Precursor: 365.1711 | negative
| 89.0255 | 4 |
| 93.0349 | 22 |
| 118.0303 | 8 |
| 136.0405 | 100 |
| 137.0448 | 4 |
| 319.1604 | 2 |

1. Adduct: [M+HCOO]-
2. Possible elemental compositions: C12H25ClN6O2 (+0.5 ppm), C17H24N2O4 (-2.2 ppm), C16H29ClO4 (-7.9 ppm), C15H21FN6O (-10.0 ppm); 26 CHNOPSFCl formulas within 10 ppm
3. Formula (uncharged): C17H24N2O4
4. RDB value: 7
5. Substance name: 4-{3-[3-(hydroxymethyl)azepan-1-yl]-3-oxopropoxy}benzamide
6. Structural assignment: NC(=O)c1ccc(OCCC(=O)N2CCCCC(CO)C2)cc1
7. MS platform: Bruker timsTOF Pro 2
8. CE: stepped 20/40/60 eV
9. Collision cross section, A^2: 184.8
